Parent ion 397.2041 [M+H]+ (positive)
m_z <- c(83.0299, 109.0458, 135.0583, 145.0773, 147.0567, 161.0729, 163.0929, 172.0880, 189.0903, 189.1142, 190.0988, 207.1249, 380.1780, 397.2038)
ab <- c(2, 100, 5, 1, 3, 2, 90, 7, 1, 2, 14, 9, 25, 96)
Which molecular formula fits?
C22H25FN4O2
Exercise: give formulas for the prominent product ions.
380.1780 C22H23FN3O2+; 163.0929 C11H12F+; 109.0458 C7H6F+
Neutral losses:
H3N (ammonia) to 380.1780
Top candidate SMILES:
NC(=O)c1cccnc1N1CCN(C(=O)C2(c3cccc(F)c3)CCCC2)CC1
Instrument:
Bruker timsTOF Pro 2
Energy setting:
20/40/60 eV combined
Collision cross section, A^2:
192.6
